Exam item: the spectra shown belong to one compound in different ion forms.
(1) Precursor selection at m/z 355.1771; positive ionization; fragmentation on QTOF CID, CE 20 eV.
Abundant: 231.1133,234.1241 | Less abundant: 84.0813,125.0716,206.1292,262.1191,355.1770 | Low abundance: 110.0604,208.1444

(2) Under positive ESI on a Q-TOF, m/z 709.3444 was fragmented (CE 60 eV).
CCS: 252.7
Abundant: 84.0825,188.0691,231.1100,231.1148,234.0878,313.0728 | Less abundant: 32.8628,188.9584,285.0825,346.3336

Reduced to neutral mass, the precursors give 354.1698 from 355.1771 as [M+H]+; 354.1686 from 709.3444 as [2M+H]+.
FORMULA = C19H22N4O3
FRAGMENTS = from the [2M+H]+ precursor, 234.0878 C11H12N3O3+, 84.0825 C5H10N+
SMILES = O=C(Nc1ccccc1)C(=O)N1CCCCC1c1nnc(C2CCC2)o1
